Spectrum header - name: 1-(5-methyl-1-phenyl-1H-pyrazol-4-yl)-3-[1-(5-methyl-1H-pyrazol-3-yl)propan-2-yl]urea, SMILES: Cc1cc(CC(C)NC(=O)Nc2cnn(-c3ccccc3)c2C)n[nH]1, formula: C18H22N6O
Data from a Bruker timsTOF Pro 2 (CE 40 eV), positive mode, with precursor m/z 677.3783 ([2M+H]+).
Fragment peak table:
M/Z | Height
---: | ---:
123.0930 | 86
140.1189 | 543
166.0965 | 189
174.1031 | 999
200.0790 | 126
339.1957 | 492
